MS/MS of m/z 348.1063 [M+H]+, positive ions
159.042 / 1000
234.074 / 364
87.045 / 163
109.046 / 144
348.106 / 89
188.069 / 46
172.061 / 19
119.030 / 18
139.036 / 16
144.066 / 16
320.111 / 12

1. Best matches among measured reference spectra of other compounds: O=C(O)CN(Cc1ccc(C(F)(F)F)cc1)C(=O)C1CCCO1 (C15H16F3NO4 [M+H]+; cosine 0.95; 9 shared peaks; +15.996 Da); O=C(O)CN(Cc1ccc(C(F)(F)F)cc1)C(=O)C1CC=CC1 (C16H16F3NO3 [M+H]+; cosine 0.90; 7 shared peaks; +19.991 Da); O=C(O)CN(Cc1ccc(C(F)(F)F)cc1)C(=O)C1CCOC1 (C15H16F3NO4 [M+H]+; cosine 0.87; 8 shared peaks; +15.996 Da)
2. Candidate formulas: C10H20ClF2N5O2S (-1.2 ppm), C15H16F3NO5 (+2.8 ppm), C13H21N3O4S2 (+4.8 ppm); 84 CHNOPSFCl formulas within 10 ppm
3. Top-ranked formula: C15H16F3NO5
4. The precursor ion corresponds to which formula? C15H17F3NO5+
5. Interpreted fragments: 234.074 C10H11F3NO2+, 188.069 C9H9F3N+, 159.042 C8H6F3+, 87.045 C4H7O2+
6. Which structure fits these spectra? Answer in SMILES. O=C(O)CN(Cc1ccc(C(F)(F)F)cc1)C(=O)C1COCCO1
7. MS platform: Bruker timsTOF Pro 2
8. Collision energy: 20/40/60 eV combined
9. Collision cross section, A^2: 174.6
